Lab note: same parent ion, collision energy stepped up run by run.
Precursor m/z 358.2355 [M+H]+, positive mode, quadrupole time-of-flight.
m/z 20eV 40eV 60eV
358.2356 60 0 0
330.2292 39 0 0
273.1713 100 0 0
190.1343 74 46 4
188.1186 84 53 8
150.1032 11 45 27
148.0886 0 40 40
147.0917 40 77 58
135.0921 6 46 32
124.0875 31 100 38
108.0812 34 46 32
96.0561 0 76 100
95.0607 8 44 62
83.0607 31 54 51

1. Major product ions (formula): 190.1343 C11H16N3+, 188.1186 C11H14N3+, 150.1032 C8H12N3+, 148.0886 C8H10N3+, 147.0917 C9H11N2+, 135.0921 C8H11N2+, 124.0875 C6H10N3+, 108.0812 C7H10N+
2. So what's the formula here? C18H27N7O
3. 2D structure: c1(CNC2CCC(=O)N(C3CC3)C2c2nccn2C)c(C)nnn1CC
